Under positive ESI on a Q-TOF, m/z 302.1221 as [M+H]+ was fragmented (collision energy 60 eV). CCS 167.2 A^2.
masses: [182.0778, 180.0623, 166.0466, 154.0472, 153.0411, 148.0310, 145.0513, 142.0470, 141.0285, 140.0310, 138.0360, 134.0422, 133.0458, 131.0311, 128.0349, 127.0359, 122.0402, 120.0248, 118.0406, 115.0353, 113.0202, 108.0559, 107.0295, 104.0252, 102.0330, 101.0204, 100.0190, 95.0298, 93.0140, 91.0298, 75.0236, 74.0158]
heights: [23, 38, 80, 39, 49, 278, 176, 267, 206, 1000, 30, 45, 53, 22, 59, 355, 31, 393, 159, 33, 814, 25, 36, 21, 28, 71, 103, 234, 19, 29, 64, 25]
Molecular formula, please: C15H13F2N5
Proposed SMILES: N#Cc1nccnc1NC1CCN(c2ccc(F)cc2F)C1
Proper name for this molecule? 3-{[1-(2,4-difluorophenyl)pyrrolidin-3-yl]amino}pyrazine-2-carbonitrile
